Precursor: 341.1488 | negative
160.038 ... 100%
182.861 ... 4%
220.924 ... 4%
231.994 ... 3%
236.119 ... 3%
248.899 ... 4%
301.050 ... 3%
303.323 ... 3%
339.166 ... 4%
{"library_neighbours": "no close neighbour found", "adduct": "[M-H]-", "candidate_formulas": "C18H25F2O2P (+0.2 ppm), C17H21F3N2O2 (+1.6 ppm), C11H23FN4O7 (+2.9 ppm), C22H24ClF (+3.0 ppm), C17H27ClN2OS (+8.2 ppm); 55 CHNOPSFCl formulas within 10 ppm", "formula": "C17H21F3N2O2", "precursor_ion": "C17H20F3N2O2-", "fragments": "160.038 C7H5F3N-", "groups": "amide; tertiary amine; benzene ring; morpholine; trifluoromethyl", "smiles": "O=C(Nc1cccc(C(F)(F)F)c1)C1COCCN1C1CCCC1", "instrument": "Bruker timsTOF Pro 2", "collision_energy": "20/40/60 eV combined", "ccs": "203.8"}
